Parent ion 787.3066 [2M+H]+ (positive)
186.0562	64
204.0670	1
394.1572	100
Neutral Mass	393.1489
Formula	C22H20FN3O3
Groups	amide; benzene ring; pyridine; piperazine; aryl fluoride
Smiles	Cc1c(C(=O)N2CCN(C(=O)c3ccc(F)cc3)CC2)c(O)nc2ccccc12
Instrument	Bruker timsTOF Pro 2
Collision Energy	stepped 20/40/60 eV
Ccs	262.1
